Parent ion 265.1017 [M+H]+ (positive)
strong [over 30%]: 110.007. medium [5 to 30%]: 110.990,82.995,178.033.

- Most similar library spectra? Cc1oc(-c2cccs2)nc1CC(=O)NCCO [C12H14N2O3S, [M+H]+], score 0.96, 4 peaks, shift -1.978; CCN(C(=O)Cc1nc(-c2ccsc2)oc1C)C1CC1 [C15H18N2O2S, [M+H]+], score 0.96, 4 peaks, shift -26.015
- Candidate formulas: C8H11F3N6O (-0.8 ppm), C11H10F2N6 (+3.5 ppm), C13H16N2O2S (+4.4 ppm), C12H18ClFO3 (+6.0 ppm), C10H14F2N2O4 (+8.6 ppm); 24 CHNOPSFCl formulas within 10 ppm
- Which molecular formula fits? C13H16N2O2S
- Give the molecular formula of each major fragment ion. 178.033 C9H8NOS+; 82.995 C4H3S+
- Assigned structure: Cc1oc(-c2ccsc2)nc1CC(=O)NC(C)C
- Substance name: 2-[5-methyl-2-(thiophen-3-yl)-1,3-oxazol-4-yl]-N-(propan-2-yl)acetamide
- Which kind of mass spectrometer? Bruker timsTOF Pro 2
- CE: 60 eV
